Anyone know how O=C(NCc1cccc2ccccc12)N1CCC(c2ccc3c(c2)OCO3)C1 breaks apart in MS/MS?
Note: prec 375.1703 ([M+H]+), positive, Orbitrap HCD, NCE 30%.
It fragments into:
FAINT, ≤ 5 % at m/z 82.029 [C4H4NO+].
MODERATE, 5–30 % at m/z 117.070 [C9H9+]; 175.075 [C11H11O2+]; 192.102 [C11H14NO2+]; 375.170 [C23H23N2O3+].
INTENSE, > 30 % at m/z 141.070 [C11H9+]; 149.023; 218.081 [C12H12NO3+].
